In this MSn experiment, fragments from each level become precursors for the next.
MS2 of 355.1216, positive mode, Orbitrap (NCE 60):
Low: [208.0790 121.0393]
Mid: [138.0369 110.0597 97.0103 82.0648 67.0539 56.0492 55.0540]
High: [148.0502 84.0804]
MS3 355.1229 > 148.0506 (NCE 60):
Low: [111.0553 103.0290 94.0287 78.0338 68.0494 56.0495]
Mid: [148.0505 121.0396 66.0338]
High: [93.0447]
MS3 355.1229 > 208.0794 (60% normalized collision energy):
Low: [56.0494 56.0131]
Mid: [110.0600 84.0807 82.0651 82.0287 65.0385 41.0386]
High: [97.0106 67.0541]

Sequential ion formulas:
C18H19N4O2S+ -(C11H13NOS)-> C7H6N3O+
C18H19N4O2S+ -(C7H5N3O)-> C11H14NOS+
What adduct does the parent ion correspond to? [M+H]+. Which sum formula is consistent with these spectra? C18H18N4O2S. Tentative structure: O=C(Cc1cccs1)N1CCC(n2cnc3ncccc3c2=O)CC1.
